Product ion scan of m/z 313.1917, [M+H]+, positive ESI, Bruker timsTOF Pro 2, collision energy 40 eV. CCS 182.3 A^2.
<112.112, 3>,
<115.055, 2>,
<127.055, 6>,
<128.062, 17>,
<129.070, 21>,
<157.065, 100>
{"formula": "C19H24N2O2", "fragments": "157.065 C11H9O+; 129.070 C10H9+; 128.062 C10H8+", "smiles": "CC1CCN(CC(=O)NC(c2ccccc2)c2ccco2)CC1"}
